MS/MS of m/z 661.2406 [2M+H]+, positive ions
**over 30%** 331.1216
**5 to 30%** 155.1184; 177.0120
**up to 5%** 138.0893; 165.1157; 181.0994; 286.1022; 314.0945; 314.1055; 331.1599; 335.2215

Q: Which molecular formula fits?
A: C16H18N4O2S
Q: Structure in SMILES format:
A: NC(=O)C12CCCC1CN(C(=O)c1c[nH]nc1-c1ccsc1)C2
Q: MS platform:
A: Bruker timsTOF Pro 2
Q: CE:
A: 20/40/60 eV combined
Q: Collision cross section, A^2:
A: 242.3
